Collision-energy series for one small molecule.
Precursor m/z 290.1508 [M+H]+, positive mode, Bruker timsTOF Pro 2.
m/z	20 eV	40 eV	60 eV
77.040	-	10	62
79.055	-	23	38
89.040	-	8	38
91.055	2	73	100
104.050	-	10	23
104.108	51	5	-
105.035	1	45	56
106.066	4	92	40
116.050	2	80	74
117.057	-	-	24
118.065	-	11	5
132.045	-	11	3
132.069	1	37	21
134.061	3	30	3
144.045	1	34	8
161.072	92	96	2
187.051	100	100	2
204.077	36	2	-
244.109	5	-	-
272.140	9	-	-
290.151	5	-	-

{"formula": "C15H19N3O3", "smiles": "CCC(CCO)NC(=O)Nc1cc(-c2ccccc2)on1"}
